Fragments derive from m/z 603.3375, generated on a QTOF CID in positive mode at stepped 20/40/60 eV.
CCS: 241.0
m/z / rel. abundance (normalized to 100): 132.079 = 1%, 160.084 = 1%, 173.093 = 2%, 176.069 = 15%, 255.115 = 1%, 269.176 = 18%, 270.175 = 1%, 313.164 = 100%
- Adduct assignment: [2M+Na]+
- Provide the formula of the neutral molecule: C15H22N4O2
- What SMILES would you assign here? C(c1nnc2n1CCCCC2)N1CCCC2CC21C(=O)O
